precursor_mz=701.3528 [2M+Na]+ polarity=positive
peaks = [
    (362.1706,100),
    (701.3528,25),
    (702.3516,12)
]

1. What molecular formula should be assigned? C17H21N7O
2. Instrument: Bruker timsTOF Pro 2
3. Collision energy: 20 eV
4. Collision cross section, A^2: 263.6
